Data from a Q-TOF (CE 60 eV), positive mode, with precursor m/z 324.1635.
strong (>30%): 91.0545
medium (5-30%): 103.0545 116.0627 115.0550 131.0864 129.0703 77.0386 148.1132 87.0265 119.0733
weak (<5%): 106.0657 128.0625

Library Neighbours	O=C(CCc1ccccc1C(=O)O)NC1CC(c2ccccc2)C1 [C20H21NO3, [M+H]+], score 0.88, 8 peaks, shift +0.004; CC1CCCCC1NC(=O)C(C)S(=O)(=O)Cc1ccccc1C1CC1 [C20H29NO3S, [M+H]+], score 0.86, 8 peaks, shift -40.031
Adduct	[M+H]+
Neutral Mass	323.1555
Formula	C17H25NO3S
Fragments	131.0864 C10H11+, 116.0627 C9H8+, 115.0550 C9H7+, 103.0545 C8H7+, 91.0545 C7H7+
Smiles	C(=O)(CCS(=O)(=O)CC(C)C)NCC1(c2ccccc2)CC1
